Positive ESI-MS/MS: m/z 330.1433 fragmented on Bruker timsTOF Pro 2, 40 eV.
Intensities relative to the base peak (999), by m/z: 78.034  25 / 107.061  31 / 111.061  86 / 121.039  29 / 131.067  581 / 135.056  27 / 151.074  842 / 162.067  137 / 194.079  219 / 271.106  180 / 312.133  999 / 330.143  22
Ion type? [M+H]+. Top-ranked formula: C15H18F3N3O2. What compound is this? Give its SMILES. CNC(=O)c1ccc(C(=O)NC2CCC(C(F)(F)F)CC2)cn1.
